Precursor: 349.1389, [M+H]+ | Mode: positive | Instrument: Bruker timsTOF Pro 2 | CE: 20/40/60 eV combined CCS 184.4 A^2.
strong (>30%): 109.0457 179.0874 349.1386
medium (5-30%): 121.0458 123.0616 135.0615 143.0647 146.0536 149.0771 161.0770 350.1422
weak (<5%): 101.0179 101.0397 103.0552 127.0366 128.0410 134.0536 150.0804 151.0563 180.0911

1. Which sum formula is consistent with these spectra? C18H21FN2O2S
2. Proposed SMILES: CC(C)c1cnc(NC(=O)C2(c3ccc(F)cc3)CCOCC2)s1
